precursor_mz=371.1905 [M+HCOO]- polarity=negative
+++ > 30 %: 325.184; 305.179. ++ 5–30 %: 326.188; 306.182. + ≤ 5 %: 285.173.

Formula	C16H24F2N4O
Neutral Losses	CH2O2 (formic acid from the adduct) to 325.184
Smiles	Cn1nccc1N1CCCC(NC(=O)C2CCCC(F)(F)C2)C1
Name	3,3-difluoro-N-[1-(1-methyl-1H-pyrazol-5-yl)piperidin-3-yl]cyclohexane-1-carboxamide
Instrument	Bruker timsTOF Pro 2
Collision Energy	20 eV
Ccs	189.4
